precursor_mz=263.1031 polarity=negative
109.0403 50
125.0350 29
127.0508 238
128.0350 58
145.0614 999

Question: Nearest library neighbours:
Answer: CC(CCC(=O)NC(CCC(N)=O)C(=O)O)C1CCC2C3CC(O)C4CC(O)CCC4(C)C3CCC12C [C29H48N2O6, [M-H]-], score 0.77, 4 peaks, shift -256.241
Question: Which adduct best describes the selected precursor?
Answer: [M-H]-
Question: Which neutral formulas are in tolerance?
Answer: C7H17N6O3P (+1.5 ppm), C13H16N2O4 (-2.4 ppm), C13H22ClFS (-4.2 ppm), C13H19ClF2O (+4.3 ppm), C12H19F2O2P (+4.9 ppm); 9 CHNOPSFCl formulas within 5 ppm
Question: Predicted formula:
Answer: C13H16N2O4
Question: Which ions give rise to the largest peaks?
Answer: 145.0614 C5H9N2O3-; 128.0350 C5H6NO3-; 127.0508 C5H7N2O2-; 109.0403 C5H5N2O-
Question: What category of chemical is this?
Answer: Carboxylic acids and derivatives / Amino acids, peptides, and analogues
Question: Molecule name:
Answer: Phenylacetylglutamine
Question: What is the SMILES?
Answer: NC(=O)CCC(NC(=O)Cc1ccccc1)C(=O)O
Question: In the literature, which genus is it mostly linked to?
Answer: Homo
Question: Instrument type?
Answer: Orbitrap ID-X
Question: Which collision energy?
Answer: NCE 30
